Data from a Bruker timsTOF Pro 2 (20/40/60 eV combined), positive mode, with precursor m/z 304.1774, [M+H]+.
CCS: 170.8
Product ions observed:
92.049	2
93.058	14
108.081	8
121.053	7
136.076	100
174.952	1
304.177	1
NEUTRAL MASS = 303.1695
PRECURSOR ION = C15H22N5O2+
FRAGMENTS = 136.076 C8H10NO+, 108.081 C7H10N+, 93.058 C6H7N+
FORMULA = C15H21N5O2
RDBE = 8
GROUPS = amide; methoxy; pyrrolidine
SMILES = CCc1c(C(=O)N2CC(OC)C(c3c[nH]nn3)C2)ccn1C
